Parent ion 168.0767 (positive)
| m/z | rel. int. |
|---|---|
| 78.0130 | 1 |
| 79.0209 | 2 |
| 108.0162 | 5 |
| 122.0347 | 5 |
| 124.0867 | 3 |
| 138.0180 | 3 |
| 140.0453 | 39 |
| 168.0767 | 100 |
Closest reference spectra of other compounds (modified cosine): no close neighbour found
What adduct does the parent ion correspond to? [M+H]+
So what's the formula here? C7H9N3O2
Identify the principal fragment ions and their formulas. 140.0453 C5H6N3O2+; 122.0347 C5H4N3O+
Losses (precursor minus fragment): C2H4 (ethylene) to 140.0453
Identify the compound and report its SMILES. n12ncc(C(=O)O)c1NCCC2
MS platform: Orbitrap ID-X
Collision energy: NCE 20
